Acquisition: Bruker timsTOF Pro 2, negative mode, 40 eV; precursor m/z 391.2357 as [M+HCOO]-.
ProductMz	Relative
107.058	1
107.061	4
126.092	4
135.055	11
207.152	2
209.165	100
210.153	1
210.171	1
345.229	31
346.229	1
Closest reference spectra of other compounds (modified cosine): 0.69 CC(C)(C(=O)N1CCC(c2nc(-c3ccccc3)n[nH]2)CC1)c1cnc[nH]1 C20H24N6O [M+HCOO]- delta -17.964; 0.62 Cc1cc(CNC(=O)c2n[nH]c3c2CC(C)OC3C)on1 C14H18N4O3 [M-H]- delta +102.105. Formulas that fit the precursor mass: C19H30N4O2 (+1.8 ppm), C9H28F2N10O2 (+2.9 ppm), C14H30F4N4O (+5.6 ppm), C16H31F5N2 (-9.4 ppm); 18 CHNOPSFCl formulas within 10 ppm. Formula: C19H30N4O2. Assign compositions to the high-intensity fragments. 345.229 C19H29N4O2-; 209.165 C12H21N2O-; 135.055 C7H7N2O-. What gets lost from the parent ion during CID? CH2O2 (formic acid from the adduct) to 345.229. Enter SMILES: Cc1n[nH]c(C)c1CC(=O)N1CCC(NC(=O)C2CCCCC2)CC1.
